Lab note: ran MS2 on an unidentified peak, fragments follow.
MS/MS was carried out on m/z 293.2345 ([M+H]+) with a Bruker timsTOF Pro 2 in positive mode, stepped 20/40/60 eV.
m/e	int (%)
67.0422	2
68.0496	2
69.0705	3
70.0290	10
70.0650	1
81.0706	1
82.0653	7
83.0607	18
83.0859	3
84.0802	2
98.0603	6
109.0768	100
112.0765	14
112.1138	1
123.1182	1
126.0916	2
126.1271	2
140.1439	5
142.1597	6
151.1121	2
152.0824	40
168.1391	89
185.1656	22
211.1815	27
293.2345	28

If [M+H]+ is correct, the neutral compound is 293.2345 - 1.0073 = 292.2272 Da.
The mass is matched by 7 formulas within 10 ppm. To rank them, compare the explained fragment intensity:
C16H28N4O +3.1 ppm, 98%
C9H25FN10 +8.4 ppm, 13%
C14H33N2O2P -2.5 ppm, 11%
C13H29FN4O2 -0.8 ppm, 10%
C13H32N4OS -8.4 ppm, 10%
Unlike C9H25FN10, C16H28N4O can explain m/z 168.1391, namely as C10H18NO+.
Given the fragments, C16H28N4O is the most plausible formula (+3.1 ppm; RDBE 5).
Fragment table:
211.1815 C12H23N2O+, loss of C4H6N2
185.1656 C10H21N2O+, loss of C6H8N2
168.1391 C10H18NO+, loss of C6H11N3
152.0824 C7H10N3O+, loss of C9H19N
109.0768 C6H9N2+, loss of C10H20N2O
Result: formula C16H28N4O, SMILES CC(C)CC1CCCCN1C(=O)NC(C)c1cnn(C)c1
